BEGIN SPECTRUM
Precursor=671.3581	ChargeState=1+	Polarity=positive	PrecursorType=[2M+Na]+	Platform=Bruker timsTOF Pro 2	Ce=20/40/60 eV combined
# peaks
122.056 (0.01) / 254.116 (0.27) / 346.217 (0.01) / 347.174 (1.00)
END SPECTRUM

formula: C20H24N2O2
smiles: Cc1ccc(C(=O)N2CCC(O)(Cc3ccccn3)CC2)cc1C
name: 1-(3,4-dimethylbenzoyl)-4-[(pyridin-2-yl)methyl]piperidin-4-ol
